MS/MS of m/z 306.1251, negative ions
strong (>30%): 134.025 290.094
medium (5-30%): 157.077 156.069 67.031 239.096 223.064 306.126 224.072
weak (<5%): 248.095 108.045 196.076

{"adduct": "[M-H]-", "candidate_formulas": "C18H17N3O2 (+1.0 ppm), C15H18FN3O3 (-2.7 ppm), C15H21ClF3N (+3.0 ppm), C10H21F4N3OS (-5.8 ppm), C12H22ClN3O4 (+8.1 ppm); 30 CHNOPSFCl formulas within 10 ppm", "formula": "C18H17N3O2", "smiles": "C(c1ccc(C(=O)Nc2cccc(OC)c2)cc1)n1ccnc1", "instrument": "Bruker timsTOF Pro 2", "collision_energy": "40 eV", "ccs": "182.8"}
